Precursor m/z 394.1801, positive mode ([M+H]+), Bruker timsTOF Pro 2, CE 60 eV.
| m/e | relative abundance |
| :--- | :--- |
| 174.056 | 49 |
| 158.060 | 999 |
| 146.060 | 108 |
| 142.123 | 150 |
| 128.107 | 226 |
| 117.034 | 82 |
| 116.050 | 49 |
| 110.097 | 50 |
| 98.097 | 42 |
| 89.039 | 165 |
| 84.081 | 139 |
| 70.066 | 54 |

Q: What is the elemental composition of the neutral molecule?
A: C19H27N3O4S
Q: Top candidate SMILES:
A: C(CN(C)S(=O)(=O)c1ccc(-c2coc(C)n2)cc1)N1CC(C)OC(C)C1
